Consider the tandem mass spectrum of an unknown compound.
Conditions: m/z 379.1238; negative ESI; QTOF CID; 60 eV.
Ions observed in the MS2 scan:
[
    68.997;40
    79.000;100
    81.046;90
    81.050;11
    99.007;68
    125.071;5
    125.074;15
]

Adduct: [M+HCOO]-
Neutral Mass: 334.1253
Fragments: 99.007 C2H2F3O-; 81.046 C4H5N2-; 79.000 C2HF2O-
Formula: C13H17F3N4O3
Rdbe: 6
Groups: amide; carbamate; piperidine; pyrazole; trifluoromethyl
Name: 2,2,2-trifluoroethyl 4-(1-methyl-1H-pyrazole-4-amido)piperidine-1-carboxylate
Smiles: Cn1cc(C(=O)NC2CCN(C(=O)OCC(F)(F)F)CC2)cn1
